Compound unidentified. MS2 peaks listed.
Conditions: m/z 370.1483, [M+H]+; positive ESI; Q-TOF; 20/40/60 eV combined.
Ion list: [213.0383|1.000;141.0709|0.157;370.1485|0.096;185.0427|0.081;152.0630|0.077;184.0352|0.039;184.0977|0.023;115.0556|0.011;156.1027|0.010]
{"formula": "C21H23NO3S", "groups": "ester; amide; benzene ring; piperidine; thiophene", "smiles": "CCOC(=O)C1CCCN(C(=O)c2cc3c(s2)-c2ccccc2CC3)C1"}
